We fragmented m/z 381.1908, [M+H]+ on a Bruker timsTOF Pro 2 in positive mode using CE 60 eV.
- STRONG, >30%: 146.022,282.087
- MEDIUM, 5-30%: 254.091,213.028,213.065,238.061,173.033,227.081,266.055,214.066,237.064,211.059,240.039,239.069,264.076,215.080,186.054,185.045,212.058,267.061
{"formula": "C19H23F3N4O", "fragments": "282.087 C13H11F3N3O+, 254.091 C12H11F3N3+, 146.022 C6H3F3N+", "smiles": "CC(C)c1c(C(=O)N2CCC(C)(C)C2)cnn1-c1ccc(C(F)(F)F)cn1"}
